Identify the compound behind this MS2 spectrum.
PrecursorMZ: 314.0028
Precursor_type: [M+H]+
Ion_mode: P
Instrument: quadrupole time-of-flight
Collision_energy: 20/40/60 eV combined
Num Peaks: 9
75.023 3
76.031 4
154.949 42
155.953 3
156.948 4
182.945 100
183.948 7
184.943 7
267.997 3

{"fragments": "267.997 C11H11BrNO2+; 182.945 C7H4BrO+; 154.949 C6H4Br+; 76.031 C6H4+", "neutral_losses": "CH2O2 (formic acid (or H2O + CO)) to 267.997", "formula": "C12H12BrNO4", "rdbe": "7", "smiles": "O=C(O)C1COCCN1C(=O)c1ccccc1Br"}
